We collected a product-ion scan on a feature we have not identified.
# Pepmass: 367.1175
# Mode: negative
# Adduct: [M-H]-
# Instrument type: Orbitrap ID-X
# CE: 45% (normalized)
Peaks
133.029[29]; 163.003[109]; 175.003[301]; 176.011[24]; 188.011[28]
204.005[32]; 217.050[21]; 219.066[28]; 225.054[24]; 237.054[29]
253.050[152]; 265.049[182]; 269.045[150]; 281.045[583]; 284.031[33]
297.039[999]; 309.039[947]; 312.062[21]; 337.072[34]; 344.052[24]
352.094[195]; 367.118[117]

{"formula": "C21H20O6", "name": "Icaritin", "smiles": "COc1ccc(-c2oc3c(CC=C(C)C)c(O)cc(O)c3c(=O)c2O)cc1"}
